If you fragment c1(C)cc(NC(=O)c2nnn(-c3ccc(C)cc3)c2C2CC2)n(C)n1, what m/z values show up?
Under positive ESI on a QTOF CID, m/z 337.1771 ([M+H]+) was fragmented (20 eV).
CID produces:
strong (>30%): 138.067 [C6H8N3O+] 281.177 309.172 337.179 [C18H21N6O+]
medium (5-30%): 112.088 [C5H10N3+] 158.097 170.098 198.093
